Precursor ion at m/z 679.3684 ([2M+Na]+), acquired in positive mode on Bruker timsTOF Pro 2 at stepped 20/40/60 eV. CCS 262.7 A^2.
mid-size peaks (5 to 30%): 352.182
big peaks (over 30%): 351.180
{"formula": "C18H24N4O2", "fragments": "351.180 C18H24N4NaO2+"}
